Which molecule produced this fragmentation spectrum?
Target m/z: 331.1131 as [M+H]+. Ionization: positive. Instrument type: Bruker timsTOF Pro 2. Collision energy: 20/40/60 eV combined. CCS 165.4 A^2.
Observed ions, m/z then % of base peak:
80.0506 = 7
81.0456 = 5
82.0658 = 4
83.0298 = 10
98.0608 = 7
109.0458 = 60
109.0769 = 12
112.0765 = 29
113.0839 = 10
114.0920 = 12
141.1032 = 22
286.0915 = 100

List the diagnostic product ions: 109.0458 = fluorobenzyl. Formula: C14H19FN2O4S. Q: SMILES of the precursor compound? Cc1ccc(F)cc1S(=O)(=O)N1CCCC1(COC)C(N)=O.
